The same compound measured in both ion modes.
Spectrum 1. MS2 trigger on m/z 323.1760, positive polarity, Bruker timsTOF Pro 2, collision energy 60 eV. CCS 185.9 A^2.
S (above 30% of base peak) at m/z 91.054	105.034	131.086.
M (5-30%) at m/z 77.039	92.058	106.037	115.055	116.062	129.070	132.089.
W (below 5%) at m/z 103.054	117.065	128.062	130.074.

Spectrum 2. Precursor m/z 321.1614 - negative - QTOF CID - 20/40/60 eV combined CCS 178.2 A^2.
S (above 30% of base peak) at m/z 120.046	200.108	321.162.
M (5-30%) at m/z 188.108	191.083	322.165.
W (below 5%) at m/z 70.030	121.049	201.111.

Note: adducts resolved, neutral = 322.1687 from 323.1760 as [M+H]+; 322.1687 from 321.1614 as [M-H]-.
Which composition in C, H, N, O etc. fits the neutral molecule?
C20H22N2O2
Determine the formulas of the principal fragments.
from the [M-H]- precursor, 200.108 C13H14NO-; 191.083 C10H11N2O2-; 188.108 C12H14NO-; 120.046 C7H6NO-
Structure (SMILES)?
c12ccccc1C(NC(=O)CCNC(=O)c1ccccc1)CCC2
Name:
3-(phenylformamido)-N-(1,2,3,4-tetrahydronaphthalen-1-yl)propanamide
